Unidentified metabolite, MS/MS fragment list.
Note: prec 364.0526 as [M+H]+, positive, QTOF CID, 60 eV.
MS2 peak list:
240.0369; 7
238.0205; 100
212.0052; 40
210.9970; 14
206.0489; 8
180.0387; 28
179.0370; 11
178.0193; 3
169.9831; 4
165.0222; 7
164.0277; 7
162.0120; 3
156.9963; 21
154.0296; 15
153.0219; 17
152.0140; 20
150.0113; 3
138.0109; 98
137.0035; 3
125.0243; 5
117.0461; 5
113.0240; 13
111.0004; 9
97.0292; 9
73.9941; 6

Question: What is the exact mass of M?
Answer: 363.0444
Question: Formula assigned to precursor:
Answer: C16H15ClN3O3S+
Question: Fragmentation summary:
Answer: 240.0369 C10H11ClN3S+, 238.0205 C10H9ClN3S+, 212.0052 C8H7ClN3S+, 206.0489 C10H9ClN3+, 156.9963 C6H5O3S+, 113.0240 C5H5O3+, 111.0004 C4H3N2S+, 97.0292 C5H5O2+
Question: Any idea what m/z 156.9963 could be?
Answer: C6H5O3S+
Question: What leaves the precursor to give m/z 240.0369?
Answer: C6H4O3
Question: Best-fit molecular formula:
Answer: C16H14ClN3O3S
Question: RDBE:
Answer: 11
Question: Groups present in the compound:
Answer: phenol; thioether; benzene ring; aryl chloride
Question: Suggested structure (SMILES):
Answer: CCn1c(SCc2cc(=O)c(O)co2)nnc1-c1ccc(Cl)cc1
